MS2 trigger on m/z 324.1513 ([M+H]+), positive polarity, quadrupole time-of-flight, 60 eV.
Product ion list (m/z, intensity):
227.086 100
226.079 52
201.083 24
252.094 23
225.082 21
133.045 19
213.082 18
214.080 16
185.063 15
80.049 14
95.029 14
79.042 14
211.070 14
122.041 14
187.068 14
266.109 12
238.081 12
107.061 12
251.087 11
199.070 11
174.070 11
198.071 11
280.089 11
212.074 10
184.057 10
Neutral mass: 323.1434. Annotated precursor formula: C19H19FN3O+. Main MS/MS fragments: 252.094 C15H11FN3+, 226.079 C13H9FN3+, 214.080 C12H9FN3+, 213.082 C13H10FN2+, 201.083 C12H10FN2+, 185.063 C12H8FN+, 95.029 C6H4F+, 80.049 C5H6N+. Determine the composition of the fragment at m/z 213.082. C13H10FN2+. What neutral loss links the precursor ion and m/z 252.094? C4H8O. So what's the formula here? C19H18FN3O. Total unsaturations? 12. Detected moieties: amide, benzene ring, aryl fluoride, alkyne. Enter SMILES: CC(C)C#CC(=O)N1CCc2nnc(-c3cccc(F)c3)cc2C1.
